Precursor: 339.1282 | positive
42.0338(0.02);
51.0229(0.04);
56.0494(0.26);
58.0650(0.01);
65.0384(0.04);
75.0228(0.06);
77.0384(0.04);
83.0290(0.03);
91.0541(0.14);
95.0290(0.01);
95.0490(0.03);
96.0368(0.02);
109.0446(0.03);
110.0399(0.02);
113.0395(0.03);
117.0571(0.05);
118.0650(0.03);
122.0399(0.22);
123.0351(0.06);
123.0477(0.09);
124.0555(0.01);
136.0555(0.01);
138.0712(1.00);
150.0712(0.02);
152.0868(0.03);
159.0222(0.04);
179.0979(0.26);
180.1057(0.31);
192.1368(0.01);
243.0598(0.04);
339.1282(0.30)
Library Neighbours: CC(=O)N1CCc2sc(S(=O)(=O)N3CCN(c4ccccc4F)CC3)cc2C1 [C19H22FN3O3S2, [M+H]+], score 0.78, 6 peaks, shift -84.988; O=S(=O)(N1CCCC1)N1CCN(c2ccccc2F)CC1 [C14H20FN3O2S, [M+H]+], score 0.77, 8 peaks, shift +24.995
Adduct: [M+H]+
Neutral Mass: 338.1213
Candidate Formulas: C15H19FN4O2S (-1.0 ppm), C9H18F4N4O5 (-1.2 ppm), C9H19ClN8O4 (-2.5 ppm), C11H22ClF3N2O4 (-3.2 ppm); 34 CHNOPSFCl formulas within 5 ppm
Formula: C15H19FN4O2S
Diagnostic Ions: 109.0446 = fluorobenzyl, 77.0384 = phenyl
Smiles: Cc1nn(C)cc1S(=O)(=O)N1CCN(c2ccccc2F)CC1
Instrument: Orbitrap ID-X, MSn scans merged into one pseudo-MS2
Collision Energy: stepped or merged NCE 20/30/40/60
